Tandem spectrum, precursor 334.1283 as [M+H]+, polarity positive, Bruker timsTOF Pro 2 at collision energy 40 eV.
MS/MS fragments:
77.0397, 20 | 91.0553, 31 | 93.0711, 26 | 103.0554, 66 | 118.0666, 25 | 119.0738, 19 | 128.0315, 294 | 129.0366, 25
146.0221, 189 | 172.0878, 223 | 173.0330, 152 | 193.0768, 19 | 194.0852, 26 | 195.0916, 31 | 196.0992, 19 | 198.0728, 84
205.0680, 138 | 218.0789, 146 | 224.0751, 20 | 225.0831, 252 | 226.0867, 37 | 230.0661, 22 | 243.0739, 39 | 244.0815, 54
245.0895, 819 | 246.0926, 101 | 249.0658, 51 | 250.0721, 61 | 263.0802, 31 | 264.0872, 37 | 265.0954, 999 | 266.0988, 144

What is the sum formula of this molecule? C16H14F3N5
Structure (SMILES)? FC(F)(F)c1cccnc1NCc1cccc(Cn2cncn2)c1
